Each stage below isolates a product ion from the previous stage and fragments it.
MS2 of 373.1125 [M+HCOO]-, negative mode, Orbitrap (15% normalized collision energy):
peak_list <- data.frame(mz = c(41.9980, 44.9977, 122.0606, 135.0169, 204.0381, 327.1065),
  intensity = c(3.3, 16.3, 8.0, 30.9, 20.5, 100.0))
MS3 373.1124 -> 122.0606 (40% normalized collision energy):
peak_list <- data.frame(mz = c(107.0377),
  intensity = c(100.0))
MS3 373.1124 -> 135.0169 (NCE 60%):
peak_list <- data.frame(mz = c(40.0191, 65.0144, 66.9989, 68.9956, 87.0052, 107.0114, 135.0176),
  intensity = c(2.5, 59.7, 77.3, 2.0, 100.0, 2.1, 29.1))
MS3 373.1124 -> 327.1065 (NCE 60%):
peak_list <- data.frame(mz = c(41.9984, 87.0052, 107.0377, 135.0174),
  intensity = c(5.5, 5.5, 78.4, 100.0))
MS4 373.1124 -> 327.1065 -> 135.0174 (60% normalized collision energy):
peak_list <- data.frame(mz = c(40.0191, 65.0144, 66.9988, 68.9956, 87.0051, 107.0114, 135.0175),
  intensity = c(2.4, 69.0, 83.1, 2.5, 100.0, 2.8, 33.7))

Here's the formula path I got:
C15H16F3N4O4- -(C8H8F3N3O3)-> C7H8NO-
C15H16F3N4O4- -(C11H14N2O4)-> C4H2F3N2-
C15H16F3N4O4- -(CH2O2)-> C14H14F3N4O2- -(C10H12N2O2)-> C4H2F3N2-
Best-fit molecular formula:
C14H15F3N4O2
What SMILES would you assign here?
COc1cccc(NC(=O)NCCn2ccc(C(F)(F)F)n2)c1
